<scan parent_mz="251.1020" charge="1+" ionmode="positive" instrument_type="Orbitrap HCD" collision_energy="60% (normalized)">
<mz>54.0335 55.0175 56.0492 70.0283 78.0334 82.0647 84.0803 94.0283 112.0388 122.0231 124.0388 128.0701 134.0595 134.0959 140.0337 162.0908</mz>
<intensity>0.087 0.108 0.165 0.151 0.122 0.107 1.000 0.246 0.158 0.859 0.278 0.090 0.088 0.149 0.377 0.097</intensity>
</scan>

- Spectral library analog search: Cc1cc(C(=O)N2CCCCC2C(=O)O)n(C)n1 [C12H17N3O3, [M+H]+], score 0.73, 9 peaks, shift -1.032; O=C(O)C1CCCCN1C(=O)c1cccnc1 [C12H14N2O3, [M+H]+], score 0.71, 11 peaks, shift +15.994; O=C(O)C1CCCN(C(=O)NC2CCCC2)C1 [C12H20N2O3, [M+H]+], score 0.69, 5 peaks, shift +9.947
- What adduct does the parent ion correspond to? [M+H]+
- Candidate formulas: C10H16F2N2OS (-1.7 ppm), C12H14N2O4 (-2.5 ppm), C12H17ClF2O (+4.5 ppm); 7 CHNOPSFCl formulas within 5 ppm
- Predicted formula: C12H14N2O4
- Note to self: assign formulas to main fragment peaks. 140.0337 C6H6NO3+; 124.0388 C6H6NO2+; 122.0231 C6H4NO2+; 112.0388 C5H6NO2+; 94.0283 C5H4NO+; 84.0803 C5H10N+; 70.0283 C3H4NO+; 56.0492 C3H6N+
- Fingerprint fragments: 84.0803 = tetrahydropyridinium (piperidine type)
- Annotation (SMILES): O=C(O)C1CCCCN1C(=O)c1ccc(=O)[nH]c1
